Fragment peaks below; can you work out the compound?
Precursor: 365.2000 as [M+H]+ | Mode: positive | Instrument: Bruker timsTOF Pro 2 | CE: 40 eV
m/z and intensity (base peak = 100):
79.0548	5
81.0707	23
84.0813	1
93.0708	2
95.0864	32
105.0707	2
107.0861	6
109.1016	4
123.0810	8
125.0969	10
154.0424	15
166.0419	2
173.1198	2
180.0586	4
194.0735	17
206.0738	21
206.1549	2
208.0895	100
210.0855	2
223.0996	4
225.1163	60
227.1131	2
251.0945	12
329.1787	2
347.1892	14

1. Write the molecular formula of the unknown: C20H29ClN2O2
2. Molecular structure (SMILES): C1CCCC(CC(=O)NCC2CCN(c3cc(Cl)ccc3C)C2)C1O
